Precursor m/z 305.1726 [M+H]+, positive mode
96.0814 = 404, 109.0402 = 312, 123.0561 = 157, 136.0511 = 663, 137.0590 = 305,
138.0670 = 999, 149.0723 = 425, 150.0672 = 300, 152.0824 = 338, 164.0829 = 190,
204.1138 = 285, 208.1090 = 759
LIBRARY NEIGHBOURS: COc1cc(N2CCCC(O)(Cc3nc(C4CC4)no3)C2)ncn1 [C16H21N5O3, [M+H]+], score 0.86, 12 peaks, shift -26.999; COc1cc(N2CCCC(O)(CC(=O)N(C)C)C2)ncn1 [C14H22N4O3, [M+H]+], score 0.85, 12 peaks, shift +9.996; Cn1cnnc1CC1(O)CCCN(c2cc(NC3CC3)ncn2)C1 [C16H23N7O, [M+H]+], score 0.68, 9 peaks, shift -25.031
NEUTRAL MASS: 304.1648
FORMULA: C14H20N6O2
FRAGMENTS: 208.1090 C10H14N3O2+, 138.0670 C6H8N3O+, 136.0511 C6H6N3O+
SMILES: COc1cc(N2CCCC(O)(Cc3nncn3C)C2)ncn1
INSTRUMENT: Bruker timsTOF Pro 2
COLLISION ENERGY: 60 eV
CCS: 165.4
